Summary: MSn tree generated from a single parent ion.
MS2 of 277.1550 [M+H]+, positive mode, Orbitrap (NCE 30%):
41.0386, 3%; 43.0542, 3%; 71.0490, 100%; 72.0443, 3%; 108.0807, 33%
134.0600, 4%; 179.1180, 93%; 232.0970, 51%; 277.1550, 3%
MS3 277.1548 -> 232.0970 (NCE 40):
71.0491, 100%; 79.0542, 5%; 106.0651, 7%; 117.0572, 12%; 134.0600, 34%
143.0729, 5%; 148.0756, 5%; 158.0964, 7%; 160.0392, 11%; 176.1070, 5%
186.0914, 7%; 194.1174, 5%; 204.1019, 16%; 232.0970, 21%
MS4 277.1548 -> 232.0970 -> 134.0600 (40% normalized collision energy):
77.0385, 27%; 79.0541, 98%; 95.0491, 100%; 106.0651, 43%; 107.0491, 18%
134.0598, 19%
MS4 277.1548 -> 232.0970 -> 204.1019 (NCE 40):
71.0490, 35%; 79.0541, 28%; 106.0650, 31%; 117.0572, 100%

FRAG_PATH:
C15H21N2O3+ -(C2H7N)-> C13H14NO3+ -(C5H6O2)-> C8H8NO+
C15H21N2O3+ -(C2H7N)-> C13H14NO3+ -(CO)-> C12H14NO2+
What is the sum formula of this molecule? C15H20N2O3
Structure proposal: CCNC(=O)c1ccc(C)c(NC(=O)C2CCCO2)c1
What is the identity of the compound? (2R)-N-[5-(ethylcarbamoyl)-2-methylphenyl]oxolane-2-carboxamide
